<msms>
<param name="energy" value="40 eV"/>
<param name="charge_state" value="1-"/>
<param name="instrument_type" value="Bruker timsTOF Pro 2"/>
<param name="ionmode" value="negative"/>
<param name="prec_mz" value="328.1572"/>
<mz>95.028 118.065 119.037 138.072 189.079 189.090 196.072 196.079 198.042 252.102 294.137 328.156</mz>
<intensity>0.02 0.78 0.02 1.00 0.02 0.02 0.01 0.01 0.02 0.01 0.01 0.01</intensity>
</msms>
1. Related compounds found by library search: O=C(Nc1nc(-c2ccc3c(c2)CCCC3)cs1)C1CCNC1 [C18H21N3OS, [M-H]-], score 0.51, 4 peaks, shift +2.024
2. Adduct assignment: [M-H]-
3. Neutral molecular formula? C17H20FN5O
4. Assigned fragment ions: 138.072 C8H9FN-, 118.065 C8H8N-
5. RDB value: 10
6. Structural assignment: CN(C)c1ccc(C(=O)Nc2cncnc2N2CCCC2)c(F)c1
